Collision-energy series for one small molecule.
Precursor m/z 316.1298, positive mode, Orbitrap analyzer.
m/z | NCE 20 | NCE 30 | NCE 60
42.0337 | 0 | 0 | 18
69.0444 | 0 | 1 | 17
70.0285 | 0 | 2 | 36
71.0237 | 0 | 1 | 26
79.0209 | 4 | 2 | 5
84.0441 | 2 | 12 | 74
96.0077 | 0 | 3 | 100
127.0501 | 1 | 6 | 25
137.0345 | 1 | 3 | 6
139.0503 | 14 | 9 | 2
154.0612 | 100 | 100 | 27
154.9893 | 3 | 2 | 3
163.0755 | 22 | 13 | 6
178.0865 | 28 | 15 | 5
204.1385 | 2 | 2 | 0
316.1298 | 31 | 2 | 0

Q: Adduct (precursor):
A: [M+H]+
Q: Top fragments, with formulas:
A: 178.0865 C10H12NO2+; 163.0755 C10H11O2+; 154.0612 C6H8N3O2+; 139.0503 C6H7N2O2+; 84.0441 C4H6NO+; 70.0285 C3H4NO+; 69.0444 C3H5N2+; 42.0337 C2H4N+
Q: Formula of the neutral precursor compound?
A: C16H17N3O4
Q: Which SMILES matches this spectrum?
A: COc1ccc2c(c1)C(NC(=O)c1cnc(OC)nc1)CCO2
